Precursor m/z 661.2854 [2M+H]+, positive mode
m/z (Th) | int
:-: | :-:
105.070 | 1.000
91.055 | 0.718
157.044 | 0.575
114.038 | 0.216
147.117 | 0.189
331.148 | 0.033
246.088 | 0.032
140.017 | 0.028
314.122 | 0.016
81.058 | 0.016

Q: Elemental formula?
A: C18H22N2O2S
Q: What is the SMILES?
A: CCC(C)C(C(=O)Nc1cc(C(N)=O)sc1C)c1ccccc1
Q: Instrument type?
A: Bruker timsTOF Pro 2
Q: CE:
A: 60 eV
Q: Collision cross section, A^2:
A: 251.9
